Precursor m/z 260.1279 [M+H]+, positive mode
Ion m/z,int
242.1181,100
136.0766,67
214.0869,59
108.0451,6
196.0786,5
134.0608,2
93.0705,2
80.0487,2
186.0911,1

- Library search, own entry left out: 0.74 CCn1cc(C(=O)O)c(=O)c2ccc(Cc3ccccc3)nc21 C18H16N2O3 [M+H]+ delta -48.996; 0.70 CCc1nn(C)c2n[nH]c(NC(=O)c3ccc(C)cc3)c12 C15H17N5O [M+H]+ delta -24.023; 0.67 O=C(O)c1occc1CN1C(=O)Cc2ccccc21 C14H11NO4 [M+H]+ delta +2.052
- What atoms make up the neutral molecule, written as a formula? C15H17NO3
- Resolved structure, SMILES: CCOc1cccc(COc2ccccc2CO)n1
- Instrument: Bruker timsTOF Pro 2
- Which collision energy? 20 eV
- Collision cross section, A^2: 155.6
